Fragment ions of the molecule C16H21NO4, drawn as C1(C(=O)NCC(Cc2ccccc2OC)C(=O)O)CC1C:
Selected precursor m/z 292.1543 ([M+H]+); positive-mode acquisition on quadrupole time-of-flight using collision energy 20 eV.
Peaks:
productMz:83.0503; rel:14; label:C5H7O+
productMz:91.0552; rel:2; label:C7H7+
productMz:100.0765; rel:7; label:C5H10NO+
productMz:112.0765; rel:3; label:C6H10NO+
productMz:121.0657; rel:10; label:C8H9O+
productMz:147.0813; rel:10; label:C10H11O+
productMz:163.0761; rel:16; label:C10H11O2+
productMz:175.0763; rel:100; label:C11H11O2+
productMz:192.1028; rel:42; label:C11H14NO2+
productMz:210.1130; rel:10; label:C11H16NO3+
productMz:246.1495; rel:8; label:C15H20NO2+
productMz:274.1444; rel:64; label:C16H20NO3+
CCS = 164.9
